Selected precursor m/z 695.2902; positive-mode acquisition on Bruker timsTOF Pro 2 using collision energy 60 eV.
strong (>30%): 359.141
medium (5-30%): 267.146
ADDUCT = [2M+Na]+
FORMULA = C17H24N2O3S
PRECURSOR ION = C34H48N4NaO6S2+
RDBE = 7
SMILES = CC(C)=C(C)CC(=O)Nc1ccc(C)c(N2CCCS2(=O)=O)c1
